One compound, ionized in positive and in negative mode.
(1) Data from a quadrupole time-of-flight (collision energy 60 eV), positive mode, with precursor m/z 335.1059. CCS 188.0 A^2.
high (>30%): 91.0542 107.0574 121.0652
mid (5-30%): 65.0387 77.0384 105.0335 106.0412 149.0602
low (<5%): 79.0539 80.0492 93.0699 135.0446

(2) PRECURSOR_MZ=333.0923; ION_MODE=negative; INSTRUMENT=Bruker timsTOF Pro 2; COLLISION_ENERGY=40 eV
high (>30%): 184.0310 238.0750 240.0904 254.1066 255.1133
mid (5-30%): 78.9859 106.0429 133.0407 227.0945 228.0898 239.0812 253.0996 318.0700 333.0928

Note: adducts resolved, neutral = 334.0986 from 335.1059 as [M+H]+, 334.0996 from 333.0923 as [M-H]-.
Q: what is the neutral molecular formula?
C16H18N2O4S
Fragment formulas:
from the [M-H]- precursor, 255.1133 C15H15N2O2-, 254.1066 C15H14N2O2-, 240.0904 C14H12N2O2-, 238.0750 C14H10N2O2-, 184.0310 C7H8N2O2S-
Translate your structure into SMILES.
COc1cc(C(=O)Nc2ccc(NS(C)(=O)=O)cc2)ccc1C
What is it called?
N-(4-methanesulfonamidophenyl)-3-methoxy-4-methylbenzamide
